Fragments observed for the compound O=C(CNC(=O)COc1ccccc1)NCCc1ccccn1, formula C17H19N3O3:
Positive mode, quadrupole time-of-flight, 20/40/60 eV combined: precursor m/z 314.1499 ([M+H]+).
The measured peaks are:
{77.039, 9%}
{78.034, 6%}
{79.055, 3%}
{94.066, 7%}
{106.066, 100%}
{107.050, 10%}
{123.092, 29%}
{133.077, 3%}
{135.093, 3%}
{164.071, 5%}
{191.082, 6%}
{296.140, 6%}
{314.150, 70%}
